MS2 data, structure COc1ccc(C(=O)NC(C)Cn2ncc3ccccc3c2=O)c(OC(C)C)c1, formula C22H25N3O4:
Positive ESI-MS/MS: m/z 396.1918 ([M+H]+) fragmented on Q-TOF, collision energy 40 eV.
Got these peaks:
strong (>30%): 151.039
medium (5-30%): 187.087 193.086
